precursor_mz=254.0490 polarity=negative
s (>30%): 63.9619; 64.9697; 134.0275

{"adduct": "[M-H]-", "formula": "C11H13NO4S", "fragments": "134.0275 C4H8NO2S-, 64.9697 HO2S-, 63.9619 O2S-", "smiles": "C1CCCN1S(=O)(=O)c1cccc(C(=O)O)c1", "instrument": "Orbitrap ID-X", "collision_energy": "NCE 60%"}
